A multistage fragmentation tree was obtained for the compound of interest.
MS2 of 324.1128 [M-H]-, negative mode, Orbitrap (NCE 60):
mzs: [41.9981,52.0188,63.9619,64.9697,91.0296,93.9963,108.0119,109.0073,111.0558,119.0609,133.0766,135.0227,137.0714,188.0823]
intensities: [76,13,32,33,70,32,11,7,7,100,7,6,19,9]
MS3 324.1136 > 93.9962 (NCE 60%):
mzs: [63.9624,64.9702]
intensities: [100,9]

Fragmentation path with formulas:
C13H18N5O3S- -(C12H14N4O)-> CH4NO2S-
formula: C13H19N5O3S
smiles: CNS(=O)(=O)N1CCN(C(=O)c2ccnc(C3CC3)n2)CC1
